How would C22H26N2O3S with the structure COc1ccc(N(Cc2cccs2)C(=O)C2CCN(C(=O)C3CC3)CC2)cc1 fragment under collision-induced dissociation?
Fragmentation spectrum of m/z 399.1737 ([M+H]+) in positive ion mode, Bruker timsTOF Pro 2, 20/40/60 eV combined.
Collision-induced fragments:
M/Z: 97.0107 99.0068 112.0759 180.1025 301.1548 399.1736
relative abundance: 1.00 0.05 0.07 0.04 0.07 0.06
label: [C5H5S+] - [C6H10NO+] [C10H14NO2+] [C17H21N2O3+] [C22H27N2O3S+]
